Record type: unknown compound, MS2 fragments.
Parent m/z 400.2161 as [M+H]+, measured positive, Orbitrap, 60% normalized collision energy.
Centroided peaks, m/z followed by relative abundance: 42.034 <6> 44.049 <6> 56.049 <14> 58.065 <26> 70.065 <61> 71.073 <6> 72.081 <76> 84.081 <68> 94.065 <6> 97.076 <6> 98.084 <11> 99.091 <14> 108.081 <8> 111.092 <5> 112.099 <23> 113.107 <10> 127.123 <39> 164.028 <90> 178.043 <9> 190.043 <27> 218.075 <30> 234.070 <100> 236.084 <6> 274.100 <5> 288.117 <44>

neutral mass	399.2093
precursor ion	C21H30N5OS+
fragments	288.117 C15H18N3OS+; 234.070 C11H12N3OS+; 218.075 C11H12N3S+; 164.028 C7H6N3S+; 127.123 C7H15N2+; 84.081 C5H10N+; 72.081 C4H10N+; 70.065 C4H8N+
diagnostic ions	84.081 = tetrahydropyridinium (piperidine type)
formula	C21H29N5OS
rdbe	10
groups	tertiary amine, aniline nitrogen, pyridine, piperidine, piperazine, thiazole, alkyne
smiles	C1(OCC#CCN2CCN(CC)CC2)CCN(c2nc3cnccc3s2)CC1
name	1-ethyl-4-{4-[(1-{[1,3]thiazolo[4,5-c]pyridin-2-yl}piperidin-4-yl)oxy]but-2-yn-1-yl}piperazine
